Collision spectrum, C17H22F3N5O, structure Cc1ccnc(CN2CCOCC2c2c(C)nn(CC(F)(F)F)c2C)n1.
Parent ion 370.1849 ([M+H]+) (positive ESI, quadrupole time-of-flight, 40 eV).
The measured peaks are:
150.103; 1.00 / 108.069; 0.56 / 232.106; 0.53 [C10H13F3N3+] / 205.096; 0.41 [C9H12F3N2+] / 263.124; 0.27 / 133.077; 0.23 / 221.091; 0.21 [C9H12F3N2O+] / 95.061; 0.20 [C5H7N2+] / 122.075; 0.19 / 123.092; 0.12 [C7H11N2+] / 123.080; 0.12 / 121.077; 0.11 / 191.080; 0.10 [C8H10F3N2+] / 245.114; 0.10 / 192.114; 0.10 [C10H14N3O+] / 107.061; 0.08 [C6H7N2+]
